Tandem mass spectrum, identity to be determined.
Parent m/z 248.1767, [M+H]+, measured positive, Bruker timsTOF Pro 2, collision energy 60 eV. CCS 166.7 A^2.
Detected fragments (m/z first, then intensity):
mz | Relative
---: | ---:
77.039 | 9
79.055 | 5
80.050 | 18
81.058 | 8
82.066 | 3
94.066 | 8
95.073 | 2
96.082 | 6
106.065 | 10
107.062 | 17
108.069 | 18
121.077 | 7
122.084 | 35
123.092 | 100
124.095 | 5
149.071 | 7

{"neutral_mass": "247.1685", "precursor_ion": "C14H22N3O+", "fragments": "123.092 C7H11N2+, 122.084 C7H10N2+, 108.069 C6H8N2+, 107.062 C6H7N2+, 106.065 C7H8N+, 81.058 C5H7N+, 80.050 C5H6N+, 77.039 C6H5+", "formula": "C14H21N3O", "rdbe": "6", "groups": "urea, pyridine", "smiles": "CCC1(CNC(=O)Nc2c(C)cncc2C)CC1"}
